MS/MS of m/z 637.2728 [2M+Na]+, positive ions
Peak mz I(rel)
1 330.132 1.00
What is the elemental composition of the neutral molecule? C16H21NO5. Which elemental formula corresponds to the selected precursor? C32H42N2NaO10+. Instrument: Bruker timsTOF Pro 2. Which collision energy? 20 eV. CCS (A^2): 236.9.
